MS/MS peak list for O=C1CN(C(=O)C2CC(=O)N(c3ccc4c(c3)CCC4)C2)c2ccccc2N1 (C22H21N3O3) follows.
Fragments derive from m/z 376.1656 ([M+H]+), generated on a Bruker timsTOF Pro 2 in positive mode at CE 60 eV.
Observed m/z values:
**>30%** 146.0972
**5-30%** 91.0548	115.0548	117.0704	118.0716
**<5%** 119.0849	130.0658	131.0734	144.0815
